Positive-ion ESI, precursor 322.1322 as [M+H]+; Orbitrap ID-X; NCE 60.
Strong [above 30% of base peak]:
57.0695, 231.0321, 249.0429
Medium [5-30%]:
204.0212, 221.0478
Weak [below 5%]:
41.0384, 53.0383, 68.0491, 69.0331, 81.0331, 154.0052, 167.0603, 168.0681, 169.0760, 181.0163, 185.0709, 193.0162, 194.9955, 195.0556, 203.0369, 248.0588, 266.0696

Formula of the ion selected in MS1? C16H21ClN3O2+
Annotate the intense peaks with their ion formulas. 249.0429 C12H10ClN2O2+; 231.0321 C12H8ClN2O+; 57.0695 C4H9+
What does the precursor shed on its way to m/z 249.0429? C4H11N
Formula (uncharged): C16H20ClN3O2
DBE: 8
Q: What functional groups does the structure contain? amide; aniline nitrogen; benzene ring; pyrrolidine; aryl chloride
Please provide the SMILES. CC(C)(C)NC(=O)C1CCN(c2nc3ccc(Cl)cc3o2)C1
